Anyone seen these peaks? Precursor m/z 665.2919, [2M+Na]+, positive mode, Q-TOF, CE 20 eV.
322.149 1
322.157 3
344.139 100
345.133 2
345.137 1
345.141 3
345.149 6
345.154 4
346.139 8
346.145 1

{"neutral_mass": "321.1511", "formula": "C16H23N3O2S", "precursor_ion": "C32H46N6NaO4S2+"}
